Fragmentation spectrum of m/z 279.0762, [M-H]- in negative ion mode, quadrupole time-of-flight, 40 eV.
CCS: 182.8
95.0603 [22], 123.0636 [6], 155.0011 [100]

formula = C11H13ClN6O
fragments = 155.0011 C6H4ClN2O-, 95.0603 C5H7N2-
smiles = CCCC(NC(=O)c1ccc(Cl)cn1)c1nnn[nH]1
